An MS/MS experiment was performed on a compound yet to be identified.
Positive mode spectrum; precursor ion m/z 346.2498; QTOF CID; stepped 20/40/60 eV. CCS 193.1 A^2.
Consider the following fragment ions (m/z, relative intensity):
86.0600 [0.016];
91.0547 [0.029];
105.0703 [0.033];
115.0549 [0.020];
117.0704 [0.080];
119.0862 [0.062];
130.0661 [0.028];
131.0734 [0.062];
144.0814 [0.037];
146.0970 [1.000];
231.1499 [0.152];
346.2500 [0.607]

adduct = [M+H]+
precursor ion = C20H32N3O2+
formula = C20H31N3O2
groups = amide; tertiary amine; benzene ring; morpholine
smiles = CC1CN(CCCNC(=O)CN2CCc3ccccc3C2)CC(C)O1
name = N-[3-(2,6-dimethylmorpholin-4-yl)propyl]-2-(1,2,3,4-tetrahydroisoquinolin-2-yl)acetamide
